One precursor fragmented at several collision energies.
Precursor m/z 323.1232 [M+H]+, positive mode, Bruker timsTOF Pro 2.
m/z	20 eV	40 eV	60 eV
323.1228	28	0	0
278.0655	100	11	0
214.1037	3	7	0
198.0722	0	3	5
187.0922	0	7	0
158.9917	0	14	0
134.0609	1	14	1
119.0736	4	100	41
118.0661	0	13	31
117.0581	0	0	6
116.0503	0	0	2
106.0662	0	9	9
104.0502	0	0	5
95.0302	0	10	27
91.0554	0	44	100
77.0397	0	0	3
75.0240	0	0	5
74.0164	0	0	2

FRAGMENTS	278.0655 C14H13FNO2S+; 158.9917 C6H4FO2S+; 95.0302 C6H4F+
FORMULA	C16H19FN2O2S
SMILES	Cc1ccc(CN(C)C)cc1NS(=O)(=O)c1ccccc1F
